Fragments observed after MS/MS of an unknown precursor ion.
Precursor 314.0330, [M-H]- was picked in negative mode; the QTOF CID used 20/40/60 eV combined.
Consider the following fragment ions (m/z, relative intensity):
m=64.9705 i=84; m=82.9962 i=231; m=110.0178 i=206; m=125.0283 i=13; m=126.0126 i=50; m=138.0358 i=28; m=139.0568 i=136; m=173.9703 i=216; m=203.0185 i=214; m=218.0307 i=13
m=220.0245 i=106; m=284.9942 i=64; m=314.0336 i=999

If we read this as [M-H]-, the neutral should be 314.0330 + 1.0073 = 315.0403 Da.
Candidates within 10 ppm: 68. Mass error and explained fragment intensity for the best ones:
C13H14FNO3S2 +1.2 ppm, 100%
C10H15F2NO4S2 -2.5 ppm, 100%
C12H13NO7S -3.2 ppm, 100%
C16H13NO2S2 +4.8 ppm, 100%
Fragment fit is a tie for C13H14FNO3S2 and C12H13NO7S. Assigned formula C13H14FNO3S2 (+1.2 ppm, RDBE 7).
Major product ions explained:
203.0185 C8H8FO3S-, loss of C5H5NS
139.0568 C8H8FO-, loss of C5H5NO2S2
110.0178 C6H3FO-, loss of C7H10NO2S2
82.9962 C4H3S-, loss of C9H10FNO3S
64.9705 HO2S-, loss of C13H12FNOS
Proposed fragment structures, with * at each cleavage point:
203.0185 *S(=O)(=O)c1ccc(F)c(OCC)c1
139.0568 *c1ccc(F)c(OCC)c1
110.0178 *Oc1cc(*)ccc1F
82.9962 *c1cccs1
Best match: 3-ethoxy-4-fluoro-N-[(thiophen-2-yl)methyl]benzene-1-sulfonamide (C13H14FNO3S2), SMILES CCOc1cc(S(=O)(=O)NCc2cccs2)ccc1F
